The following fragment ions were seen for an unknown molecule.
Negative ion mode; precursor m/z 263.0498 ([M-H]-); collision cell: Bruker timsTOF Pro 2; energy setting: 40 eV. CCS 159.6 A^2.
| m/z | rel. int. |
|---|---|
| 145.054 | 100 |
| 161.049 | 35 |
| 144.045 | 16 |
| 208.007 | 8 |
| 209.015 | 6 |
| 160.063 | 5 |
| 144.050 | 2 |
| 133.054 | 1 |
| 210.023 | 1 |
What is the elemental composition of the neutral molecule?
C12H12N2O3S
Proposed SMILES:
C#CCNS(=O)(=O)c1ccc2c(c1)CCC(=O)N2
